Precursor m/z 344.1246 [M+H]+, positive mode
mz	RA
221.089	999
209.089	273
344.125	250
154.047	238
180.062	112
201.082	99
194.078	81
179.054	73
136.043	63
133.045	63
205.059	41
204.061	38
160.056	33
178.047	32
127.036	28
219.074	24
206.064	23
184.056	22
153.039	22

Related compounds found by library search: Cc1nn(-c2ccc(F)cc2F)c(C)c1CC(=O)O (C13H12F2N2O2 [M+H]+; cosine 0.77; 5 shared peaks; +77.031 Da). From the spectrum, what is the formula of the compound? C15H19F2N3O2S. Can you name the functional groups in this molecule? sulfone, secondary amine, benzene ring, pyrazole, aryl fluoride. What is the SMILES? c1(C)c(CNCCS(C)(=O)=O)c(C)nn1-c1ccc(F)cc1F. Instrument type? Bruker timsTOF Pro 2. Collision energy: 20/40/60 eV combined. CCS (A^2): 170.4.
